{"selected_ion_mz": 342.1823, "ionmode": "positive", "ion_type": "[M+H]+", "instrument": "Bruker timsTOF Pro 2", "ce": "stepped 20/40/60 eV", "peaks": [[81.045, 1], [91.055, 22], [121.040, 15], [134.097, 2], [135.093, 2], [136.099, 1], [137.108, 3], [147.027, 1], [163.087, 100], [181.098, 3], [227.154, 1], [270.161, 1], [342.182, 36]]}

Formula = C19H23N3O3
Smiles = CC1CCn2ncc(C(=O)N(Cc3ccccc3)C(C)C(=O)O)c2C1
Name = 2-(N-benzyl-1-{5-methyl-4H,5H,6H,7H-pyrazolo[1,5-a]pyridin-3-yl}formamido)propanoic acid
